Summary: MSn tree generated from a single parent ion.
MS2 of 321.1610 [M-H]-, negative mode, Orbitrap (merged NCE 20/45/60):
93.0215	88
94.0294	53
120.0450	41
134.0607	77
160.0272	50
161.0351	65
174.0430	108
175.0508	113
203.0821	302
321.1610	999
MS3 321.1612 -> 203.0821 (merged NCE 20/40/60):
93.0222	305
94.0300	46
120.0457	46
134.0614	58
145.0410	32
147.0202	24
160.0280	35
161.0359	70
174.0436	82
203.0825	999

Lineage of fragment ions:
C20H21N2O2- -(C9H10)-> C11H11N2O2-
MolecularFormula: C20H22N2O2. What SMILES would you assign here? Cc1ccccc1C1CC(N(C(=O)c2cncc(O)c2)C2CC2)C1.
